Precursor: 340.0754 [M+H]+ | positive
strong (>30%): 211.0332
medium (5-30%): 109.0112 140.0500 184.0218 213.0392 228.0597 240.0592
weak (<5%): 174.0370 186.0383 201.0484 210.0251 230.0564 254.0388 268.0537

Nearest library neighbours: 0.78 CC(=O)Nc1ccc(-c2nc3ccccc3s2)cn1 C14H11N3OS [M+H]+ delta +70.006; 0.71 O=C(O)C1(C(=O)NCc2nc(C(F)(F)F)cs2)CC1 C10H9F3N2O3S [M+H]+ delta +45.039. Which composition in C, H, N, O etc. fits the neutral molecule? C17H13N3O3S. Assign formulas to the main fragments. 268.0537 C14H10N3OS+, 254.0388 C13H8N3OS+, 240.0592 C13H10N3S+, 228.0597 C12H10N3S+, 211.0332 C12H7N2S+. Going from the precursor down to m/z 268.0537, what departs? C3H4O2. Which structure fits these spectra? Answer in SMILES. O=C1CC(C(=O)Nc2ccc(-c3nc4ccccc4s3)cn2)CO1. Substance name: N-[5-(1,3-benzothiazol-2-yl)pyridin-2-yl]-5-oxooxolane-3-carboxamide. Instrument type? Bruker timsTOF Pro 2. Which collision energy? 60 eV. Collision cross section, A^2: 183.9.
